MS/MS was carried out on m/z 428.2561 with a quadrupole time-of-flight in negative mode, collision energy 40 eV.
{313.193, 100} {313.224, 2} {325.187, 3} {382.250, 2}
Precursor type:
[M+HCOO]-
Anyone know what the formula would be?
C23H33N3O2
Deduced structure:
CC1CC(C)CN(Cc2ccc(CNC(=O)C3CC(=O)N(C4CC4)C3)cc2)C1
